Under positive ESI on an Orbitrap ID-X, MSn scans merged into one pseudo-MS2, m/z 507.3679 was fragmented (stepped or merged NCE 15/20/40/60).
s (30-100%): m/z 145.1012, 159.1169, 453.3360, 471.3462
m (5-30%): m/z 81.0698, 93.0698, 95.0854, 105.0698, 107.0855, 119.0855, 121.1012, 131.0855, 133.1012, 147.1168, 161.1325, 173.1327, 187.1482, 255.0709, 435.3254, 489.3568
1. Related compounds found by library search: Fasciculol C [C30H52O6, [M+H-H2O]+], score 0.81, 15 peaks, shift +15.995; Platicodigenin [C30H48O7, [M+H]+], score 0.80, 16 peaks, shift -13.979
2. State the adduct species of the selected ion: [M+H]+
3. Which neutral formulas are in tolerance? C30H50O6 (-0.2 ppm), C29H45F3N4 (+2.0 ppm), C23H47F5N4O2 (-2.6 ppm), C26H49F3N4S (-4.7 ppm); 30 CHNOPSFCl formulas within 5 ppm
4. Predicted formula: C30H50O6
5. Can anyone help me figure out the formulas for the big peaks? 471.3462 C30H47O4+; 453.3360 C30H45O3+; 159.1169 C12H15+; 145.1012 C11H13+; 105.0698 C8H9+
6. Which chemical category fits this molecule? Lipids and lipid-like molecules / Prenol lipids
7. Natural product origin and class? Terpenoids > Triterpenoids
8. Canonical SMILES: CC12CCC(O)C(C)(CO)C1CCC1(C)C2CC=C2C3CC(C)(C)C(O)C(O)C3(CO)C(O)CC21C
9. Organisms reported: Gymnema sylvestre, Camellia sasanqua, Camellia oleifera, Aesculus indica and 2 more
